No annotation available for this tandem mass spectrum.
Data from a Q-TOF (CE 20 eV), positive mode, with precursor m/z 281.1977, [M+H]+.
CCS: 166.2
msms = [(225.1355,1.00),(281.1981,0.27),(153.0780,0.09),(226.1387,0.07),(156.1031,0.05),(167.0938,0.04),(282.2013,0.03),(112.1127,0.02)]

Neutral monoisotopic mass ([M+H]+): 281.1977 - 1.0073 = 280.1904 Da
The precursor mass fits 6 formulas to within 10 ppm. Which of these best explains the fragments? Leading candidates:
C14H24N4O2 +1.8 ppm, 92%
C12H29N2O3P -4.1 ppm, 88%
C9H25ClN8 +4.8 ppm, 88%
Peak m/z 156.1031 is consistent with C8H14NO2+, a subformula of C14H24N4O2 but not of C9H25ClN8.
Formula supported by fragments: C14H24N4O2, +1.8 ppm, RDBE 5.
Going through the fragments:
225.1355 C10H17N4O2+, loss of butene (C4H8)
167.0938 C7H11N4O+, loss of C7H14O
156.1031 C8H14NO2+, loss of C6H11N3
153.0780 C6H9N4O+, loss of C8H16O
Possible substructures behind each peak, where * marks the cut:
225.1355 *n1cnc(C(=O)N2CC(C)(C)OCC2C)n1
167.0938 *N(*)C(=O)c1ncn(C(C)(C)C)n1
156.1031 *C(=O)N1CC(C)(C)OCC1C
Verdict: (5S)-4-(1-tert-butyl-1H-1,2,4-triazole-3-carbonyl)-2,2,5-trimethylmorpholine, formula C14H24N4O2, SMILES CC1COC(C)(C)CN1C(=O)c1ncn(C(C)(C)C)n1.
